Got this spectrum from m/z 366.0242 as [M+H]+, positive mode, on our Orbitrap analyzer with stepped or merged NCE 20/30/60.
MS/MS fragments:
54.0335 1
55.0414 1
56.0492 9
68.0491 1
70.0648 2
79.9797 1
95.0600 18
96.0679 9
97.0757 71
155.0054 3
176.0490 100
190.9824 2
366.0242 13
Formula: C13H14Cl2FN3O2S
Groups: sulfonamide; benzene ring; pyrazole; aryl fluoride; aryl chloride
Smiles: Cc1cnn(C)c1S(=O)(=O)NC(C)c1cc(F)c(Cl)cc1Cl
